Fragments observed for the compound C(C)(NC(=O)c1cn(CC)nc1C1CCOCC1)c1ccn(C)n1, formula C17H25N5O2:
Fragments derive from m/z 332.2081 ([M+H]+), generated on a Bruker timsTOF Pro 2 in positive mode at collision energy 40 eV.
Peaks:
pk 161.108 100, pk 109.077 77, pk 163.087 53, pk 179.119 46, pk 133.077 32, pk 151.124 27, pk 207.113 19, pk 135.093 19, pk 189.103 15, pk 137.072 15, pk 106.066 10, pk 135.056 9
CCS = 182.4
